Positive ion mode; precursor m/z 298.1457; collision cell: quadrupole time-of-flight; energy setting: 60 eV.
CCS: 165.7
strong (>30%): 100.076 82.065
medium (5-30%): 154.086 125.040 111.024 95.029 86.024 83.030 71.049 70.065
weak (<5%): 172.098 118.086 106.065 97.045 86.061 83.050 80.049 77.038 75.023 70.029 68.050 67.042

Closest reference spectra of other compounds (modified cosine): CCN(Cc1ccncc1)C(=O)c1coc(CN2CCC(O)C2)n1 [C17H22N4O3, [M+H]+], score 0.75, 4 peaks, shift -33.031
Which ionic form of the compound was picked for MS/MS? [M+H]+
Give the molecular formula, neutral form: C15H20FNO4
Formula, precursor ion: C15H21FNO4+
What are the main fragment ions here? 100.076 C5H10NO+, 82.065 C5H8N+, 70.065 C4H8N+
Translate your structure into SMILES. CCC(Oc1ccccc1F)C(=O)N1CCC(O)(CO)C1
